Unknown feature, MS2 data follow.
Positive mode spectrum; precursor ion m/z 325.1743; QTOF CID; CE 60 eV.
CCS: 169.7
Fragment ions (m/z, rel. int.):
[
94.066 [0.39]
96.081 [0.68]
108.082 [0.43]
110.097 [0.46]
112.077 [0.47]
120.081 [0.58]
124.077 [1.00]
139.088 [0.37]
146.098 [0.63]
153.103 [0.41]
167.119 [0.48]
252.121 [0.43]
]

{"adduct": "[M+H]+", "formula": "C14H23F3N2O3", "groups": "lactam; alcohol; tertiary amine; piperidine; trifluoromethyl", "smiles": "CN1CCC2(CCN(CC(O)COCC(F)(F)F)CC2)C1=O"}
